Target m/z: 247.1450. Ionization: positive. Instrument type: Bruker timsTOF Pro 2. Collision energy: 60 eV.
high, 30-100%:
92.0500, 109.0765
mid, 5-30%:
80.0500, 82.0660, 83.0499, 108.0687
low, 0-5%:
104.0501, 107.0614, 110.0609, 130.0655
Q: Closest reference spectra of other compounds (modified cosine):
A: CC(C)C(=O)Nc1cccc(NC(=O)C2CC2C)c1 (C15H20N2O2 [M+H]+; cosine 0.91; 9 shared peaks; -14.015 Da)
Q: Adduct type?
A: [M+H]+
Q: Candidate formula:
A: C14H18N2O2
Q: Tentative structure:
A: CCC(=O)Nc1cccc(NC(=O)C2CC2C)c1
